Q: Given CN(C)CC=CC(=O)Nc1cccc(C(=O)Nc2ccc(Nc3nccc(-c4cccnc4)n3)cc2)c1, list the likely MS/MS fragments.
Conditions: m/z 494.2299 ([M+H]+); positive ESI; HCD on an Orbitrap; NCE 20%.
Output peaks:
Ion m/z	I(rel)	Annotation
82.0650	3	C5H8N+
112.0757	100	C6H10NO+
186.0553	14	C11H8NO2+
231.1134	15	C13H15N2O2+
449.1728	8	C26H21N6O2+
494.2303	26	C28H28N7O2+
